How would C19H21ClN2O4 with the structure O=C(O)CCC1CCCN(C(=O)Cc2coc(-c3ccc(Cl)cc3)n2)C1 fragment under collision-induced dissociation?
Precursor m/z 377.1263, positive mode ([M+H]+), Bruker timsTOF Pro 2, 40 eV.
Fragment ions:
95.0863 81 C7H11+
96.0819 684 C6H10N+
123.0816 54 C8H11O+
137.0161 436
138.0922 85 C8H12NO+
138.9955 214
140.1079 999 C8H14NO+
158.1183 471 C8H16NO2+
164.0272 224 C9H7ClN+
166.0877 46 C9H12NO2+
192.0218 275 C10H7ClNO+
220.0174 502 C11H7ClNO2+
240.1237 146
377.1289 62 C19H22ClN2O4+
